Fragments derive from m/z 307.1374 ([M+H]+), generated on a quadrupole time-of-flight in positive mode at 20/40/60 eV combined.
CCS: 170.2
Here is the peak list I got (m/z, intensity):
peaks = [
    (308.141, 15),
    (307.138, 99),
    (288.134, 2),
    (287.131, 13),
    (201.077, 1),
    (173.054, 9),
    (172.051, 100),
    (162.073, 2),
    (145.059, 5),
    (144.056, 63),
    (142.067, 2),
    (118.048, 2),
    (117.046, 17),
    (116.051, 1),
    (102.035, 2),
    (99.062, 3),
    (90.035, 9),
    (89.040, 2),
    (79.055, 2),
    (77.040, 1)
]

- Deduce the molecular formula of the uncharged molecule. C15H16F2N4O
- Substructure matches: amide, benzene ring, piperidine
- Deduced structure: CC1CN(C(=O)c2cccc(-c3ncn[nH]3)c2)CCC1(F)F
